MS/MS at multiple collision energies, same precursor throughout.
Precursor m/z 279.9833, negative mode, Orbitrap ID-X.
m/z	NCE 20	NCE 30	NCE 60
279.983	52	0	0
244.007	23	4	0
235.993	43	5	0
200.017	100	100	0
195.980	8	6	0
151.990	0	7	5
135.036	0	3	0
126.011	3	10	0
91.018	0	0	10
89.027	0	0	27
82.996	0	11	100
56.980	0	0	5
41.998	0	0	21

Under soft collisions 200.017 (C11H6NOS-) leads; under hard collisions 82.996 (C4H3S-) leads.
Q: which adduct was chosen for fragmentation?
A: [M-H]-
Q: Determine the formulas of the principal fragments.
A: 244.007 C12H6NO3S-; 235.993 C11H7ClNOS-; 200.017 C11H6NOS-; 89.027 C6H3N-; 82.996 C4H3S-; 41.998 CNO-
Q: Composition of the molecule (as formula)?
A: C12H8ClNO3S
Q: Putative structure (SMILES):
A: O=C(O)c1ccc(Cl)c(NC(=O)c2cccs2)c1
Q: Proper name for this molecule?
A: 4-chloro-3-(thiophene-2-amido)benzoic acid
